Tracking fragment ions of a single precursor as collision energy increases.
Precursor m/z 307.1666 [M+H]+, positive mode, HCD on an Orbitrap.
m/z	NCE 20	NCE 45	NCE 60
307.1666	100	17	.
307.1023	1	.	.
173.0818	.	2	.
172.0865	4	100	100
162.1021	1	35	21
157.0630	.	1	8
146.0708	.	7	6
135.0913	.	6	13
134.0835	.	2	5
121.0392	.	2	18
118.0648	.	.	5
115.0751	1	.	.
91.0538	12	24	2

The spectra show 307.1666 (C17H19N6+) as the strongest signal at low energy, with 172.0865 (C10H10N3+) taking its place at high energy.
Annotate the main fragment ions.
172.0865 C10H10N3+; 162.1021 C9H12N3+; 135.0913 C8H11N2+
MolecularFormula:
C17H18N6
Molecular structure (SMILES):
N#Cc1ccnc(N2CCN(c3cc(C4CC4)ncn3)CC2)c1
